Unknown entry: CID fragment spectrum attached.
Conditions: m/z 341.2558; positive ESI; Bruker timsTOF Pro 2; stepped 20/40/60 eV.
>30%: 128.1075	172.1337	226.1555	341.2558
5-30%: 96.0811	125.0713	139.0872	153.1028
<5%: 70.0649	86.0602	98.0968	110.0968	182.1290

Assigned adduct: [M+H]+. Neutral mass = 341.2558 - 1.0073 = 340.2485 Da.
The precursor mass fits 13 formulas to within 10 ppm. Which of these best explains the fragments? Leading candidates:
C10H32N10OS +1.2 ppm, 26%
C17H32N4O3 +3.2 ppm, 98%
C11H33N8O2P +6.2 ppm, 47%
C10H29FN10O2 +7.7 ppm, 65%
C22H32N2O -8.6 ppm, 57%
Consensus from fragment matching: C17H32N4O3 (+3.2 ppm error, RDBE 4).
Annotated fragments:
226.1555 C11H20N3O2+, loss of C6H13NO
172.1337 C9H18NO2+, loss of C8H15N3O
153.1028 C8H13N2O+, loss of C9H20N2O2
139.0872 C7H11N2O+, loss of C10H22N2O2
128.1075 C7H14NO+, loss of C10H19N3O2
125.0713 C6H9N2O+, loss of C11H24N2O2
110.0968 C7H12N+, loss of C10H21N3O3
96.0811 C6H10N+, loss of C11H23N3O3
70.0649 C4H8N+, loss of C13H25N3O3
Substructure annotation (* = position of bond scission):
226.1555 *CC(O)CN1CCC(N2CCNC2=O)CC1
172.1337 *CC(O)CN1CC(C)OC(C)C1
153.1028 *CCC(CC*)N1CCNC1=O
128.1075 *CN1CC(C)OC(C)C1
Spectrum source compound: CC1CN(CC(O)CN2CCC(N3CCNC3=O)CC2)CC(C)O1, C17H32N4O3.
